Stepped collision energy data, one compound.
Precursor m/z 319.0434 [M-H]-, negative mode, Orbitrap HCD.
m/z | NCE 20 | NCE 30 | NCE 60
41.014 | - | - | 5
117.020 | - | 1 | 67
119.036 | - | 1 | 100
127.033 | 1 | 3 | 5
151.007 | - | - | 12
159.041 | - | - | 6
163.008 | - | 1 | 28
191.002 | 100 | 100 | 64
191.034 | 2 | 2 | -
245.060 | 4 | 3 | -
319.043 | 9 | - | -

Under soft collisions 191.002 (C7H3N4OS-) leads; under hard collisions 119.036 (C5H3N4-) leads.
1. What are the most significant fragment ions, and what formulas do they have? 191.002 C7H3N4OS-; 163.008 C6H3N4S-; 151.007 C5H3N4S-; 119.036 C5H3N4-; 117.020 C5HN4-
2. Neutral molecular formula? C12H12N6OS2
3. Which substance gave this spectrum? N-(4,5-dimethyl-1,3-thiazol-2-yl)-2-(7H-purin-6-ylsulfanyl)acetamide
4. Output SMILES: Cc1nc(NC(=O)CSc2ncnc3nc[nH]c23)sc1C
